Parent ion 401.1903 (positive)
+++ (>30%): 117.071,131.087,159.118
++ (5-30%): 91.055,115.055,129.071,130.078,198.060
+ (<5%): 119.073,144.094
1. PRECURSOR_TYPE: [M+H]+
2. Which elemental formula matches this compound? C22H28N2O3S
3. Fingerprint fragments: 91.055 = benzyl/tropylium
4. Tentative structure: Cc1ccc(S(C)(=O)=O)cc1NCC(=O)NC(C)c1ccc2c(c1)CCCC2
5. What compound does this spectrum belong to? 2-[(5-methanesulfonyl-2-methylphenyl)amino]-N-[1-(5,6,7,8-tetrahydronaphthalen-2-yl)ethyl]acetamide
6. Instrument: Bruker timsTOF Pro 2
7. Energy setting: 60 eV
8. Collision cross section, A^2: 195.0
